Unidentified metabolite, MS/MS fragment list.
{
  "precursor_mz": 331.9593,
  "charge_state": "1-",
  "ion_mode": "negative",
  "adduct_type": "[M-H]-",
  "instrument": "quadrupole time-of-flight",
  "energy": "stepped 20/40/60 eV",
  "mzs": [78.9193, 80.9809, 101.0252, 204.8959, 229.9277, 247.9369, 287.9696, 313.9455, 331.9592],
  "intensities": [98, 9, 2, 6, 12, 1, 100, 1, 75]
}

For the [M-H]- case the neutral comes to 331.9593 + 1.0073 = 332.9666 Da.
Elemental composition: C11H12BrNO4S, -1.4 ppm, RDBE 6.
Candidate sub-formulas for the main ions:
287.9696 C10H11BrNO2S-, loss of carbon dioxide (CO2)
229.9277 C7H5BrNOS-, loss of C4H6O3
80.9809 C4HS-, loss of C7H10BrNO4
78.9193 Br-, loss of C11H11NO4S; bromide
Fragmentation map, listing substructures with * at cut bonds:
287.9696 *CC1COCCN1C(=O)c1csc(Br)c1
229.9277 *CCN(*)C(=O)c1csc(Br)c1
80.9809 *c1csc(*)c1
Confirmed: C1CN(C(=O)c2csc(Br)c2)C(CC(=O)O)CO1 (C11H12BrNO4S).
